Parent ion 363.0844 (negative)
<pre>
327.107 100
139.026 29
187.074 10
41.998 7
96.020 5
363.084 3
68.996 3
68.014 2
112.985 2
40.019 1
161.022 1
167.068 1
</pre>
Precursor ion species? [M+Cl]-. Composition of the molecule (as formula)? C14H15F3N4O2. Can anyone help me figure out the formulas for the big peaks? 327.107 C14H14F3N4O2-, 187.074 C10H10F3-, 139.026 C4H3N4O2-, 96.020 C3H2N3O-, 41.998 CNO-. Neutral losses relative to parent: ClH (hydrogen chloride) to 327.107. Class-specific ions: 41.998 = cyanate. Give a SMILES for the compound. CC(C)(C(=O)NCc1n[nH]c(=O)[nH]1)c1cccc(C(F)(F)F)c1. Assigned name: 2-methyl-N-[(5-oxo-4,5-dihydro-1H-1,2,4-triazol-3-yl)methyl]-2-[3-(trifluoromethyl)phenyl]propanamide. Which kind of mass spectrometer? Orbitrap ID-X, MSn scans merged into one pseudo-MS2. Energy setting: merged NCE 15/20/40/60.
